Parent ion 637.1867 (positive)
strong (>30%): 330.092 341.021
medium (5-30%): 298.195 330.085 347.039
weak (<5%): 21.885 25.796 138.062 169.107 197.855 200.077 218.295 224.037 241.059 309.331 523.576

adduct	[2M+Na]+
formula	C14H17N3O3S
rdbe	8
smiles	Cc1occc1-c1nnc(SCC2CCCN(C)C2=O)o1
name	1-methyl-3-({[5-(2-methylfuran-3-yl)-1,3,4-oxadiazol-2-yl]sulfanyl}methyl)piperidin-2-one
instrument	Bruker timsTOF Pro 2
collision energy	20/40/60 eV combined
ccs	234.0
